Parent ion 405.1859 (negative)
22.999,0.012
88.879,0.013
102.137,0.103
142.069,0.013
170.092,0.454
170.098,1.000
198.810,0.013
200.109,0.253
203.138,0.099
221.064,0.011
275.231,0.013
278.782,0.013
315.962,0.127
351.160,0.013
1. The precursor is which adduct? [M+HCOO]-
2. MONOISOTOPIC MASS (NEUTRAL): 360.1871
3. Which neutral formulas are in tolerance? C12H30ClFN6OS (+0.7 ppm), C20H28N2O2S (+1.5 ppm), C10H29FN8OS2 (-3.6 ppm), C13H31ClFN4O2P (+5.5 ppm); 62 CHNOPSFCl formulas within 10 ppm
4. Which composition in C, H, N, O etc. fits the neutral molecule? C20H28N2O2S
5. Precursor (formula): C21H29N2O4S-
6. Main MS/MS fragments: 200.109 C13H14NO-; 170.098 C12H12N-
7. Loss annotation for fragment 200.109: C8H15NO3S
8. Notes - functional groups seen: urea, thioether, benzene ring
9. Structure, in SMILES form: CCSC1(CNC(=O)NC2c3ccccc3CC23CCOCC3)CC1
10. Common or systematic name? 1-{1,3-dihydrospiro[indene-2,4'-oxan]-3-yl}-3-{[1-(ethylsulfanyl)cyclopropyl]methyl}urea
11. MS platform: Bruker timsTOF Pro 2
12. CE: 60 eV
13. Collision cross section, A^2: 211.4
